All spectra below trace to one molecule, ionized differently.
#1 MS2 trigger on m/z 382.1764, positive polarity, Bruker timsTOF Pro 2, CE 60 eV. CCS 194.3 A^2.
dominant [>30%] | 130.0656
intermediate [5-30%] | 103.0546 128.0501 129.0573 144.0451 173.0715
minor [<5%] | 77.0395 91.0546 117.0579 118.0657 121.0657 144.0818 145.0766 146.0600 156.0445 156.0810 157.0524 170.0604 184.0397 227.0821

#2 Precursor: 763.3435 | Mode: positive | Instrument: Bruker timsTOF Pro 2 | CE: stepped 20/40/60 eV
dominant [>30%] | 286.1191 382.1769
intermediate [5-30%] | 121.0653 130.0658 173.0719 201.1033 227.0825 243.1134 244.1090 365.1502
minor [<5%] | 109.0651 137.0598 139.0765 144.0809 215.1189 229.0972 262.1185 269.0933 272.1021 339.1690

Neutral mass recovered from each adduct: 381.1691 from 382.1764 as [M+H]+, 381.1681 from 763.3435 as [2M+H]+.
- Which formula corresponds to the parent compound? C21H23N3O4
- Annotate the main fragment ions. from the [2M+H]+ precursor, 382.1769 C21H24N3O4+; 286.1191 C15H16N3O3+; 244.1090 C13H14N3O2+; 243.1134 C14H15N2O2+; 227.0825 C13H11N2O2+
- Candidate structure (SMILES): CCc1ccc(C2COCCN2C(=O)Cn2cc(C(N)=O)c3ccccc32)o1
